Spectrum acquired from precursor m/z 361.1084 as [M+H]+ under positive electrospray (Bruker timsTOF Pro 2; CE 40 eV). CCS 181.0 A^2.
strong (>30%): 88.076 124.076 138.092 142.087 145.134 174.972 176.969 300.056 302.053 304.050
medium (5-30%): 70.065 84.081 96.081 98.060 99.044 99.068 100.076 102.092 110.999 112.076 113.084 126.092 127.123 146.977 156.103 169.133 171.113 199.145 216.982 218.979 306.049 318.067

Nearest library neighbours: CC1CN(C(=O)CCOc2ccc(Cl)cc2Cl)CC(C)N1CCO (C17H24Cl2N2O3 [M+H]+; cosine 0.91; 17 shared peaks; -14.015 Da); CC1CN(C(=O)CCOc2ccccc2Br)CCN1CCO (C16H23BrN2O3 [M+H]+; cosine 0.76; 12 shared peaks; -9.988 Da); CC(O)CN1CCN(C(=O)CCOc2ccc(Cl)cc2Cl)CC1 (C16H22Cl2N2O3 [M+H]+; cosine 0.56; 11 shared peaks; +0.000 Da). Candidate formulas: C19H17FO6 (+0.6 ppm), C16H22Cl2N2O3 (+1.0 ppm), C23H20S2 (+1.3 ppm), C13H21N4O4PS (-2.7 ppm), C14H19Cl2FN6 (-5.8 ppm); 117 CHNOPSFCl formulas within 10 ppm. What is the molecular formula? C16H22Cl2N2O3. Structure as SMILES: CC1CN(C(=O)CCOc2ccc(Cl)cc2Cl)CCN1CCO.
